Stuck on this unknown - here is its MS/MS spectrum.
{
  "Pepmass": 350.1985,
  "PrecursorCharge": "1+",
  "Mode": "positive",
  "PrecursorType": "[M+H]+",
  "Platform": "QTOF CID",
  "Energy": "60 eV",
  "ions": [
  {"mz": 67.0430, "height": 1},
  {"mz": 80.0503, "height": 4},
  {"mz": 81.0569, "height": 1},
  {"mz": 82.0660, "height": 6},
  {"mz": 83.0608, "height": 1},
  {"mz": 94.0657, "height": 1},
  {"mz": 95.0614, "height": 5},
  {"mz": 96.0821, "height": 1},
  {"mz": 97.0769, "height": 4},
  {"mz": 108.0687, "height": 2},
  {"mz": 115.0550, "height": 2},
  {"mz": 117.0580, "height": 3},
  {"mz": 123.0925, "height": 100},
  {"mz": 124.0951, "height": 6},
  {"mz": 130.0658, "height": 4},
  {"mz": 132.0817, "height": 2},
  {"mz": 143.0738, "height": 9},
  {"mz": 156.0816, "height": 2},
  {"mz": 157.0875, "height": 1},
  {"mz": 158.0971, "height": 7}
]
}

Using [M+H]+, the arithmetic 350.1985 - 1.0073 gives 349.1912 Da for M.
27 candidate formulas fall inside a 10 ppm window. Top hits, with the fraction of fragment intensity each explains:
C17H24FN5O2 -0.5 ppm, 91%
C18H28N3O2P -2.0 ppm, 94%
C20H23N5O +2.8 ppm, 91%
Coverage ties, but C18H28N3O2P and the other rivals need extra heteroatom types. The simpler C20H23N5O is right (+2.8 ppm; RDBE 12).
Annotated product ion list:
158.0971 C11H12N+, loss of C9H12N4O
143.0738 C10H9N+, loss of C10H15N4O
123.0925 C7H11N2+, loss of C13H13N3O
95.0614 C5H7N2+, loss of C15H17N3O
80.0503 C5H6N+, loss of C15H18N4O
These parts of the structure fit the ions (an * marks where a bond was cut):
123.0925 *C(C)n1nc(C)cc1C
95.0614 *n1nc(C)cc1C
Conclusion: 2-(3,5-dimethyl-1H-pyrazol-1-yl)-1-[3-(1H-pyrazol-1-yl)-1,2,3,4-tetrahydroquinolin-1-yl]propan-1-one, C20H23N5O, Cc1cc(C)nn1C(C)C(=O)N1CC(n2cccn2)Cc2ccccc21.
